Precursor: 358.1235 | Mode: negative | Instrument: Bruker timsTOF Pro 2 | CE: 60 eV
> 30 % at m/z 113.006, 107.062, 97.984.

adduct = [M-H]-
formula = C18H21N3O3S
fragments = 113.006 C5H5OS-, 107.062 C6H7N2-
rdbe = 10
smiles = COc1csc(C(=O)N2CCCC(C(=O)Nc3ccc(C)cn3)C2)c1
